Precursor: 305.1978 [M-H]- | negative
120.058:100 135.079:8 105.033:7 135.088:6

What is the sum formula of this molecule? C16H26N4O2. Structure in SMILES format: N1(C(=O)Nc2ccc(N(CC)CC)nc2)CC(C)OC(C)C1. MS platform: Bruker timsTOF Pro 2. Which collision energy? 60 eV. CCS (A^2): 186.5.
